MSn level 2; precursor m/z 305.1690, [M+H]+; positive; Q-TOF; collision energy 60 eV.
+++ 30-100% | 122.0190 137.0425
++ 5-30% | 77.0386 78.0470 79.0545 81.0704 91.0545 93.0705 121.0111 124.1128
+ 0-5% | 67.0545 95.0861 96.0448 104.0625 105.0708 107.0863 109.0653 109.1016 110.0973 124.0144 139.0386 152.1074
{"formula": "C17H24N2OS", "smiles": "CSc1ccc(CNC(=O)CC2CC3CCC(C2)N3)cc1"}
